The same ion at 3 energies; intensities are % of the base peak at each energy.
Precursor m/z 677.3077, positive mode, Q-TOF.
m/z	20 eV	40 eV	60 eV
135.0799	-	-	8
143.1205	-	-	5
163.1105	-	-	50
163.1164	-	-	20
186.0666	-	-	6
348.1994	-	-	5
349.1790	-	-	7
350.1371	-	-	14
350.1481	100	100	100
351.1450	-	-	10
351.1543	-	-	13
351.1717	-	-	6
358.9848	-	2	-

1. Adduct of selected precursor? [2M+Na]+
2. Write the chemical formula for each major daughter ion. 350.1481 C18H21N3NaO3+
3. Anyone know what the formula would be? C18H21N3O3
4. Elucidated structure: n1cc(C(N)=O)ccc1C(=O)NC(c1ccc(OC)cc1)C(C)C
